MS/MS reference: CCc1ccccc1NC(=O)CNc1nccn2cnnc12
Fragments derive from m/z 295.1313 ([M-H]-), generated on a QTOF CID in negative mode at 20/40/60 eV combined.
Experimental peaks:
93.0203 12
119.0359 4 C5H3N4-
120.0820 6 C8H10N-
146.0469 12 C6H4N5-
147.0309 3
174.0420 100 C7H4N5O-
295.1316 12 C15H15N6O-
CCS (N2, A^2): 169.6
